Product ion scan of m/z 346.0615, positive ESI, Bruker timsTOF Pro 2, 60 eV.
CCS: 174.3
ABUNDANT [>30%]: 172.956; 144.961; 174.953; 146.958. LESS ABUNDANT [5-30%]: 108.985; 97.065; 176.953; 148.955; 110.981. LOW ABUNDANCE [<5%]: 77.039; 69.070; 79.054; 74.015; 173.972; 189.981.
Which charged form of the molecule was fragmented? [M+H]+. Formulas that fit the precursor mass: C15H12F4NO2P (+0.1 ppm), C15H17Cl2NO4 (+2.2 ppm), C10H10F2N7O3P (-2.5 ppm), C20H12NO3P (-3.6 ppm), C9H15ClF2N5O3P (-7.8 ppm); 106 CHNOPSFCl formulas within 10 ppm. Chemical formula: C15H17Cl2NO4. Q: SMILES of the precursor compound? COC(=O)C1(CNC(=O)c2cc(Cl)ccc2Cl)CCOCC1.
